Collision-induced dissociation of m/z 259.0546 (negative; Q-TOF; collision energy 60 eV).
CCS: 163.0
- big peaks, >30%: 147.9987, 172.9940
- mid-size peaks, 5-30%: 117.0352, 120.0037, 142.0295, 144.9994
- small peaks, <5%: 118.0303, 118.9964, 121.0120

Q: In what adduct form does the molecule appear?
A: [M-H]-
Q: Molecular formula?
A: C13H12N2O2S
Q: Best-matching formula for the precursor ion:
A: C13H11N2O2S-
Q: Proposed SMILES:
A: c1(-c2ccc(O)c(C(N)=O)c2)csc(C2CC2)n1
